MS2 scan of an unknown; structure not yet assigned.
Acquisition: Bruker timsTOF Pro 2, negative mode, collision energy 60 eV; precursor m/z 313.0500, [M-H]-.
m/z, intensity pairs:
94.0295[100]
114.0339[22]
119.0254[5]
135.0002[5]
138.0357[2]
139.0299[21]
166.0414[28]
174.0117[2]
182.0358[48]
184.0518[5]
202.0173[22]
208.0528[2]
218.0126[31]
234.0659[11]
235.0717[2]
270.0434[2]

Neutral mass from [M-H]-: 313.0500 + 1.0073 = 314.0573 Da.
Of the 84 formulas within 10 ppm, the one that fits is C15H11ClN4O2 (+0.7 ppm, RDBE 12).
Fragments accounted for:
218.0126 C10H5ClN3O-, loss of C5H5NO
202.0173 C10H5ClN3-, loss of C5H5NO2
184.0518 C10H6N3O-, loss of C5H4ClNO
182.0358 C10H4N3O-, loss of C5H6ClNO
166.0414 C10H4N3-, loss of C5H6ClNO2
139.0299 C9H3N2-, loss of C6H7ClN2O2
119.0254 C6H3N2O-, loss of C9H7ClN2O
94.0295 C5H4NO-, loss of C10H6ClN3O
Fragmentation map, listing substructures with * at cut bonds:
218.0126 *C(=O)Nc1cc(-c2cccc(Cl)c2)n[nH]1
184.0518 *C(=O)Nc1cc(-c2cccc(*)c2)n[nH]1
182.0358 *C(=O)Nc1cc(-c2cccc(*)c2)n[nH]1
139.0299 *c1cccc(-c2cc(*)[nH]n2)c1
Formula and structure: C15H11ClN4O2; O=C(Nc1cc(-c2cccc(Cl)c2)n[nH]1)c1cc(O)ccn1
